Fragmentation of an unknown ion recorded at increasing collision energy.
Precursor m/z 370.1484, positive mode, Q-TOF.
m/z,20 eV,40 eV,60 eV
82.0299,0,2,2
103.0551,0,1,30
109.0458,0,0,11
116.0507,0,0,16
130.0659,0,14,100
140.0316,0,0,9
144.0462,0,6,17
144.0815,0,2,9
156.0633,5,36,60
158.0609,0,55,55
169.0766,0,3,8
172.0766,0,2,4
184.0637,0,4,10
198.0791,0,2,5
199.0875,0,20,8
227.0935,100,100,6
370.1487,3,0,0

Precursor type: [M+H]+. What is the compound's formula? C19H17F2N5O. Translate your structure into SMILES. Cc1ccc2c(c1)c(=O)n(C)c1nnc(CN(C)c3c(F)cccc3F)n21.
